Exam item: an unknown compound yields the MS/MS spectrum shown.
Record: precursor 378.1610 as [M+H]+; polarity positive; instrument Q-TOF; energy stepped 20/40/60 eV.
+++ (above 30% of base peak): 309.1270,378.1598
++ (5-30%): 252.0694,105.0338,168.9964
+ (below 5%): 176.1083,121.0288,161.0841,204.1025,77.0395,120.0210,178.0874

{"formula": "C17H23N5O3S", "groups": "amide; sulfonamide; benzene ring; piperidine", "smiles": "O=C(NCCCn1cncn1)c1cccc(S(=O)(=O)N2CCCCC2)c1", "name": "3-(piperidine-1-sulfonyl)-N-[3-(1H-1,2,4-triazol-1-yl)propyl]benzamide"}
